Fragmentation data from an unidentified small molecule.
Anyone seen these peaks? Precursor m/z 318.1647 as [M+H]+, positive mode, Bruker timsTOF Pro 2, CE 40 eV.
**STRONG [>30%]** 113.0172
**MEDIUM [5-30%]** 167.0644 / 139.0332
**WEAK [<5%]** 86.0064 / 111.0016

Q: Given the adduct [M+H]+, what is the neutral mass? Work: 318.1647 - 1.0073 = 317.1574 Da.
Searched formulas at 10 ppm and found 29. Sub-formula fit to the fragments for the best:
C11H22F3N3O4 +3.7 ppm, 100%
C17H23N3OS +3.9 ppm, 100%
C14H27N3OS2 -6.7 ppm, 100%
C14H21F2N3O3 +7.3 ppm, 100%
C10H20FN9S +8.8 ppm, 100%
Fragment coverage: C17H23N3OS equals C11H22F3N3O4. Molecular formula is C17H23N3OS (+3.9 ppm, RDBE 8).
Identify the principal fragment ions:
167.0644 C8H11N2S+, loss of C9H13NO
139.0332 C6H7N2S+, loss of C11H17NO
113.0172 C4H5N2S+, loss of C13H19NO
86.0064 C3H4NS+, loss of C14H20N2O
Interpreted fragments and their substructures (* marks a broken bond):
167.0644 *C1CCN(c2nccs2)CC1
86.0064 *c1nccs1
Structure: c1(CCCO)cccc(NC2CCN(c3nccs3)CC2)c1 (C17H23N3OS).
